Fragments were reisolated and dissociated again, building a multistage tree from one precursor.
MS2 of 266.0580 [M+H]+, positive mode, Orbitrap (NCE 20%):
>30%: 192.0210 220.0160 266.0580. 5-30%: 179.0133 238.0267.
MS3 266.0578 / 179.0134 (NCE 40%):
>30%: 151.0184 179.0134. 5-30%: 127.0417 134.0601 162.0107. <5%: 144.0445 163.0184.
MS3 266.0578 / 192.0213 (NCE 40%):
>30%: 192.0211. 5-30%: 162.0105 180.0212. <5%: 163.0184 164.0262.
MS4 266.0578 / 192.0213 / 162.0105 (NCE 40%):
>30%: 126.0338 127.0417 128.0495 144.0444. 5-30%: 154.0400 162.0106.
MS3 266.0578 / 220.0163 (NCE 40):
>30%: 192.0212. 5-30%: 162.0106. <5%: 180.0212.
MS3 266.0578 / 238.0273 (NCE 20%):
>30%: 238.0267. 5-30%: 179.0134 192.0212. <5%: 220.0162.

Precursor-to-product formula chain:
C13H13ClNO3+, minus C3H6O2 gives C10H7ClNO+, minus CH2O gives C9H5ClN+
C13H13ClNO3+, minus C2H6O gives C11H7ClNO2+
C13H13ClNO3+, minus C2H4 gives C11H9ClNO3+
Formula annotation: C13H12ClNO3. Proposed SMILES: CCOC(=O)COc1ccc(Cl)c2cccnc12.
